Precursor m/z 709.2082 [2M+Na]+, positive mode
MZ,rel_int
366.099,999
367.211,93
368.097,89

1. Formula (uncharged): C15H21NO6S
2. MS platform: Bruker timsTOF Pro 2
3. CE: stepped 20/40/60 eV
4. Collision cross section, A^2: 264.3
